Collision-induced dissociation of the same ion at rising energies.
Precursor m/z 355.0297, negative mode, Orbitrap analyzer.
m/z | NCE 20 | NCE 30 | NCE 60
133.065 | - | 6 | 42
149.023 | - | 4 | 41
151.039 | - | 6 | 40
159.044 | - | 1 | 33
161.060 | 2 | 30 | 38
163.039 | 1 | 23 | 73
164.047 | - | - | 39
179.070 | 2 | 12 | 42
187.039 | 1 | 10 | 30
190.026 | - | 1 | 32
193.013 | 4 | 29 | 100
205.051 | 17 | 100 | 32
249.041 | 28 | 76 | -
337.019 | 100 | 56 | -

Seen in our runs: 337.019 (C14H9O10-) tops the low-energy scan, 193.013 (C9H5O5-) tops the high-energy scan.
1. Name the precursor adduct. [M-H]-
2. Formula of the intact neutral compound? C14H12O11
3. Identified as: (2R)-2-[(3S)-3-carboxy-5,6,7-trihydroxy-1-oxo-3,4-dihydro-1H-2-benzopyran-4-yl]butanedioic acid
4. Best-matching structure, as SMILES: O=C(O)CC(C(=O)O)C1c2c(cc(O)c(O)c2O)C(=O)OC1C(=O)O
